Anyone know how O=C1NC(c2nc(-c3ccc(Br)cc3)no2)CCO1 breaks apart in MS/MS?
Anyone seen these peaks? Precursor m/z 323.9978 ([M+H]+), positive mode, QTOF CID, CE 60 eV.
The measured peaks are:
76.0310 13 C6H4+
91.0422 14
142.9504 12
154.9492 100 C6H4Br+
169.9610 22
194.9560 13 C7H4BrN2+
196.9715 12 C7H6BrN2+
Collision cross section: 172.9
